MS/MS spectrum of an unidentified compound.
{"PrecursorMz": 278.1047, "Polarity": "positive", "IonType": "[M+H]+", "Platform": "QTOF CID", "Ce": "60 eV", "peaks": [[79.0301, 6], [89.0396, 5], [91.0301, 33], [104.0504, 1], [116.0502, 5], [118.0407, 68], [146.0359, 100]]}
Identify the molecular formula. C15H11N5O. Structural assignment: O=C(Nc1ccc2[nH]ccc2c1)c1cnn2cccnc12.
